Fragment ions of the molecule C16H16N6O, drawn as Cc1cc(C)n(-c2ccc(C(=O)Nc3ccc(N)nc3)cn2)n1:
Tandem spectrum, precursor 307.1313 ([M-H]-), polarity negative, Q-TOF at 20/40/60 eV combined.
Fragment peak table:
95.062 / 59
106.041 / 4
134.037 / 39
172.088 / 16
307.132 / 100
CCS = 181.4
